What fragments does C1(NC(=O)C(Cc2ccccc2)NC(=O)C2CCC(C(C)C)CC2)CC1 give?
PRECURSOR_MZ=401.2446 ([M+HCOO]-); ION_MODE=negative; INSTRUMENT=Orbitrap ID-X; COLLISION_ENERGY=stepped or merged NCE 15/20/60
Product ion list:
+++, over 30%: [44.998; 355.236; 186.091]
